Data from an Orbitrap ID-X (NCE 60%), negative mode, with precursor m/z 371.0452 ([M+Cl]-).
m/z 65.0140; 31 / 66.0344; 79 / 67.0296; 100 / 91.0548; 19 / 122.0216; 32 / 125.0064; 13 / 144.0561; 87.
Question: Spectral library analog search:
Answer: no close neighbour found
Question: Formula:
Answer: C13H15F3N2O3S
